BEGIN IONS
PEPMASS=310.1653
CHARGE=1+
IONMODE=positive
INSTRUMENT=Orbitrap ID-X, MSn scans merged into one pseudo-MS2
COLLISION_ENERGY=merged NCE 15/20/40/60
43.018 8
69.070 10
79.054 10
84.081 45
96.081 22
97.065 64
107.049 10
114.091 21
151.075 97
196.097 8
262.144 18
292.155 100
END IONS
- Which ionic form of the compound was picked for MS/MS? [M+H]+
- Which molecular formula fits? C16H23NO5
- Peak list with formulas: 292.155 C16H22NO4+; 151.075 C9H11O2+; 97.065 C6H9O+
- Candidate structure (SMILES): COc1ccc(CC(=O)NCC2(O)CCOCC2)cc1OC
